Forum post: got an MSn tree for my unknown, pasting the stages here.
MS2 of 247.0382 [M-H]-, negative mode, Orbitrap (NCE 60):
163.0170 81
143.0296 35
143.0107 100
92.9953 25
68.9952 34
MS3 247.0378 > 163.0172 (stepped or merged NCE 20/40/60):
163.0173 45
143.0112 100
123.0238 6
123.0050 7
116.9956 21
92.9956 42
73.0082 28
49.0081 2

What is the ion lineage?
C11H7F4O2- -(C4H4O2)-> C7H3F4-
Q: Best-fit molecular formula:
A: C11H8F4O2
Q: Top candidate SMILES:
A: O=C(O)C1(c2cc(F)cc(C(F)(F)F)c2)CC1
